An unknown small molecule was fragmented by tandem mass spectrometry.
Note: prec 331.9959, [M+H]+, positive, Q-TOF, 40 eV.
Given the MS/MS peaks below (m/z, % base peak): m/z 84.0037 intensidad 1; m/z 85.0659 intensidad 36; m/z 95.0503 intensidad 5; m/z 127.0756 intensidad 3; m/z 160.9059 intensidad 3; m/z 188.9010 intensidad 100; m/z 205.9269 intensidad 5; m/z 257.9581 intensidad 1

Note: [M+H]+ assumed; M = 331.9959 - 1.0073 = 330.9886 Da.
Elemental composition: C12H14BrNO3S, +2.6 ppm, RDBE 6.
Identify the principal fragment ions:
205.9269 C5H5BrNOS+, loss of C7H10O2
188.9010 C5H2BrOS+, loss of C7H13NO2
127.0756 C7H11O2+, loss of C5H4BrNOS
95.0503 C6H7O+, loss of C6H8BrNO2S
85.0659 C5H9O+, loss of C7H6BrNO2S
Structure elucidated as COC(=O)CC(NC(=O)c1ccc(Br)s1)C1CC1; its formula is C12H14BrNO3S.
